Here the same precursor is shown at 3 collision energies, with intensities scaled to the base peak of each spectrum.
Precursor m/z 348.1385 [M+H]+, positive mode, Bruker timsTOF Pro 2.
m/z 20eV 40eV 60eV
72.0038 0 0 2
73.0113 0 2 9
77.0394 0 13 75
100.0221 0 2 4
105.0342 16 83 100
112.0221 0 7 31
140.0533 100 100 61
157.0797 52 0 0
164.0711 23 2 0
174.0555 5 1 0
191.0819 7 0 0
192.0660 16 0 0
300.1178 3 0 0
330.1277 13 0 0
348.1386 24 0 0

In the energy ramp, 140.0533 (C7H10NS+) starts as the base peak and 105.0342 (C7H5O+) ends as it.
FORMULA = C17H21N3O3S
SMILES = CCC(NC(=O)C(CO)NC(=O)c1ccccc1)c1nc(C)cs1
NAME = 3-hydroxy-N-[1-(4-methyl-1,3-thiazol-2-yl)propyl]-2-(phenylformamido)propanamide
